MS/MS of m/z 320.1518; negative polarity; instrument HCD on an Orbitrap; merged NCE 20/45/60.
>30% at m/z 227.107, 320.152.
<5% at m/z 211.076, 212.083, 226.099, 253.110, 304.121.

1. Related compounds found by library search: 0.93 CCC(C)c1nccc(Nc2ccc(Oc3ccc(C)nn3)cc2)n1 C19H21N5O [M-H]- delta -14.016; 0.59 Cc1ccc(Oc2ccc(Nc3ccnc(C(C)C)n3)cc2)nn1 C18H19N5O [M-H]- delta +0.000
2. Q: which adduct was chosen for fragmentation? [M-H]-
3. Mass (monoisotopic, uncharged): 321.1590
4. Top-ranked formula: C18H19N5O
5. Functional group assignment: aniline nitrogen, benzene ring, pyrimidine
6. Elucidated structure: Cc1ccc(Oc2ccc(Nc3cc(C(C)C)ncn3)cc2)nn1
